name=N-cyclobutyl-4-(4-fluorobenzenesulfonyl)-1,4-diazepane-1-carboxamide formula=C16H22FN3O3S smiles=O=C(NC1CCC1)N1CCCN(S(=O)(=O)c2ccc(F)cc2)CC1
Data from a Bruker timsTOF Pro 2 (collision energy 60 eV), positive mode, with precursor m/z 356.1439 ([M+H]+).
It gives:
strong (>30%): 95.0294 99.0920
medium (5-30%): 68.0497 70.0654 75.0234 85.0766 123.0360 158.9919
weak (<5%): 74.0150 82.0657 202.0340
CCS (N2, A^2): 177.2
